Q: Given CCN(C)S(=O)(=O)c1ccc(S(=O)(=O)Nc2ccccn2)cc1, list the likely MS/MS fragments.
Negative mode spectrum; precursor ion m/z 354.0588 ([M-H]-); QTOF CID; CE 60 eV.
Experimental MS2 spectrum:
91.0295 : 15% C5H3N2-; 93.0450 : 17% C5H5N2-; 116.0516 : 3%; 167.0608 : 12%; 168.0693 : 100%; 184.0641 : 3%; 232.0315 : 9% C11H8N2O2S-
Ion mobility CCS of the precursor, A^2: 177.8
